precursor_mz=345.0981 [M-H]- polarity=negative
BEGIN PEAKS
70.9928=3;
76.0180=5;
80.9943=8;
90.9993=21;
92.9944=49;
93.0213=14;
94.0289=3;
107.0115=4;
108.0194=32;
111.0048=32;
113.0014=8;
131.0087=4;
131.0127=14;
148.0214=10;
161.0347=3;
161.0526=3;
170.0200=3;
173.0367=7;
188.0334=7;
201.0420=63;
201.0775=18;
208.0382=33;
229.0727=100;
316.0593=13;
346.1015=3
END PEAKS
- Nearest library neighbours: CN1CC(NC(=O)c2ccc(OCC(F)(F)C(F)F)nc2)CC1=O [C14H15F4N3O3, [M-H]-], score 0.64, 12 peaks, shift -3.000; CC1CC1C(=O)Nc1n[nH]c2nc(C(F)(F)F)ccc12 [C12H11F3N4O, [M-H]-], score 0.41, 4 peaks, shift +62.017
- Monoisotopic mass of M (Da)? 346.1053
- Empirical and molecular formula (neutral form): C14H14F4N4O2
- Assign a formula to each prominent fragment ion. 229.0727 C11H9N4O2-; 201.0420 C9H5N4O2-; 131.0127 C3H3F4O-; 108.0194 C4H2N3O-; 92.9944 C3F3-
- Deduced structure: CCn1cc(NC(=O)c2ccc(OCC(F)(F)C(F)F)nc2)cn1
- Any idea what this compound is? N-(1-ethyl-1H-pyrazol-4-yl)-6-(2,2,3,3-tetrafluoropropoxy)pyridine-3-carboxamide
- Instrument: Bruker timsTOF Pro 2
- Energy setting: 40 eV
- CCS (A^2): 203.2
